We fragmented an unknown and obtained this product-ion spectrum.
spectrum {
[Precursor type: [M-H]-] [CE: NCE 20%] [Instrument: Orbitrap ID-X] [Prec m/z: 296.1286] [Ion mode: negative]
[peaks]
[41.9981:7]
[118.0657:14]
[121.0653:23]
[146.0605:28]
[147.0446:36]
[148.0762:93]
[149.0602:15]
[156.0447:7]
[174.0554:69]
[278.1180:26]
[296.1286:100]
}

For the [M-H]- case the neutral comes to 296.1286 + 1.0073 = 297.1359 Da.
Only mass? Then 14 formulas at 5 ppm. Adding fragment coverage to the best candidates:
C12H20N5O2P +1.4 ppm, 92%
C18H19NO3 -2.1 ppm, 100%
C11H16FN7O2 +3.1 ppm, 92%
Most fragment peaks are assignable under C18H19NO3, so it is kept (-2.1 ppm, RDBE 10).
Formulas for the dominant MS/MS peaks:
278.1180 C18H16NO2-, loss of water (H2O)
174.0554 C10H8NO2-, loss of C8H10O
148.0762 C9H10NO-, loss of C9H8O2
147.0446 C9H7O2-, loss of C9H11NO
146.0605 C9H8NO-, loss of C9H10O2
The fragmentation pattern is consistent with COc1cccc(CC(=O)NC2c3ccccc3CC2O)c1, formula C18H19NO3.
